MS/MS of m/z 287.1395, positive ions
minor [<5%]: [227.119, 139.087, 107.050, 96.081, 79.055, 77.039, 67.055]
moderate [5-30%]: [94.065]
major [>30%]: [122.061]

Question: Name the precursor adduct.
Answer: [M+H]+
Question: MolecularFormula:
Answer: C16H18N2O3
Question: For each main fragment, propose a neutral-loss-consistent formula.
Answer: 139.087 C7H11N2O+; 122.061 C7H8NO+; 94.065 C6H8N+
Question: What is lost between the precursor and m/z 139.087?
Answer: C9H8O2
Question: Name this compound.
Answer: 3-[(1,5-dimethyl-1H-pyrrol-2-yl)formamido]-3-phenylpropanoic acid
Question: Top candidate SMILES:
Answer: Cc1ccc(C(=O)NC(CC(=O)O)c2ccccc2)n1C
Question: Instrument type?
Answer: Bruker timsTOF Pro 2
Question: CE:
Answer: stepped 20/40/60 eV
Question: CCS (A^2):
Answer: 166.2
